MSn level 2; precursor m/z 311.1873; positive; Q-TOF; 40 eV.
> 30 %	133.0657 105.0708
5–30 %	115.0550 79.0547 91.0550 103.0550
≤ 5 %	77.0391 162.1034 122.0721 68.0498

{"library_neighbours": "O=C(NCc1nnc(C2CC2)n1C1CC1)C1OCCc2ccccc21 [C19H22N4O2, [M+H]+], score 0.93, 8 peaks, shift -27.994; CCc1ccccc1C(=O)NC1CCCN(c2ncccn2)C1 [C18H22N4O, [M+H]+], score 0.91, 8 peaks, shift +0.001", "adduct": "[M+H]+", "formula": "C18H22N4O", "diagnostic_ions": "91.0550 = benzyl/tropylium, 77.0391 = phenyl", "rdbe": "10", "groups": "amide; benzene ring", "name": "N-[(4,5-dicyclopropyl-4H-1,2,4-triazol-3-yl)methyl]-2-ethylbenzamide", "smiles": "CCc1ccccc1C(=O)NCc1nnc(C2CC2)n1C1CC1"}
